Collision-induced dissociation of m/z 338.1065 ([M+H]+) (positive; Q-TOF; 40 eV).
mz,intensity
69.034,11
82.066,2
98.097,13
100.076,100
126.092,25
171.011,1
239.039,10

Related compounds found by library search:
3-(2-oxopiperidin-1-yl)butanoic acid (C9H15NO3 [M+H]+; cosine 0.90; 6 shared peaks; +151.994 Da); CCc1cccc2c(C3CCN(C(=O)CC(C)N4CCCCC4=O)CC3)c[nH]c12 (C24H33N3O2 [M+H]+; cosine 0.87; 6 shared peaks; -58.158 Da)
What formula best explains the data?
C16H17ClFN3O2
For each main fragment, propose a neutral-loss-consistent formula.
239.039 C11H9ClFN2O+; 126.092 C7H12NO+; 100.076 C5H10NO+; 98.097 C6H12N+; 69.034 C4H5O+
Which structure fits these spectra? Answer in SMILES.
CC(Cc1nc(-c2ccc(F)cc2Cl)no1)N1CCCCC1=O
